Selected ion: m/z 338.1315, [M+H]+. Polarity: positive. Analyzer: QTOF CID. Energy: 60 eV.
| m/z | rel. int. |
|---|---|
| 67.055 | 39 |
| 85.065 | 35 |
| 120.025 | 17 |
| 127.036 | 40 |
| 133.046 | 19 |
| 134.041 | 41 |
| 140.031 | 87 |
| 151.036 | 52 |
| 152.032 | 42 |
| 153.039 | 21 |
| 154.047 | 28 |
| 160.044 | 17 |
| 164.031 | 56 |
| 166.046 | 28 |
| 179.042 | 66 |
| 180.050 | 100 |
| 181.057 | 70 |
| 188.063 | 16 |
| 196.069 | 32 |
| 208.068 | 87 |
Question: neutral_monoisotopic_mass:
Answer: 337.1238
Question: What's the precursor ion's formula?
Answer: C16H18F2N3O3+
Question: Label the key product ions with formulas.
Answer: 208.068 C10H8F2N3+, 181.057 C9H7F2N2+, 180.050 C9H6F2N2+
Question: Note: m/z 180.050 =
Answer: C9H6F2N2+
Question: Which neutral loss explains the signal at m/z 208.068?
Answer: C6H10O3
Question: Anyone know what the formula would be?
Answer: C16H17F2N3O3
Question: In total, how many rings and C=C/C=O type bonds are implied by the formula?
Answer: 9
Question: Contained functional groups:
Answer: amide; benzene ring; pyrazole; aryl fluoride
Question: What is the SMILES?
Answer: O=C(COCC1CCCO1)Nc1cc(-c2c(F)cccc2F)[nH]n1
